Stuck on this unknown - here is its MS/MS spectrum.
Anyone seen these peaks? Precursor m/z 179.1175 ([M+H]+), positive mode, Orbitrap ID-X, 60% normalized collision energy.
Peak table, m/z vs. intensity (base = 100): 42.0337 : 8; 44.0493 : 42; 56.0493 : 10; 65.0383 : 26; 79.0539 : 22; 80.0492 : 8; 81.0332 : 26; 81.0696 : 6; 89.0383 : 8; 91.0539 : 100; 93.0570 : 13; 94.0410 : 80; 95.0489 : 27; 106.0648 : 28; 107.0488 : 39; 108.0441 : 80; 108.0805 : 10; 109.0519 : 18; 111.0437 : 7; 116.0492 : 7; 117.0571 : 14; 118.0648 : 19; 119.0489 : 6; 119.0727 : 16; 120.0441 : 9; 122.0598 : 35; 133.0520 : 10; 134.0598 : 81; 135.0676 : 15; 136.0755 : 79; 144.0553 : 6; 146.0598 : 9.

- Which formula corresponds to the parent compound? C10H14N2O
- Annotated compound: 1-(4-Hydroxyphenyl)piperazine
- What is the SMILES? C1CN(c2ccc(O)cc2)CCN1
